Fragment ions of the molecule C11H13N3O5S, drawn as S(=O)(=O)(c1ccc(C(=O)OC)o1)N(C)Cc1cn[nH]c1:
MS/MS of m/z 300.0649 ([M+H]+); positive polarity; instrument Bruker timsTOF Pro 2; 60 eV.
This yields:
# Major, over 30%
68.0500 81.0452 85.0289 105.0451 110.0715 113.0238
# Moderate, 5 to 30%
69.0451 78.0015 83.0609 93.0453 95.0133 96.0450
CCS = 160.9
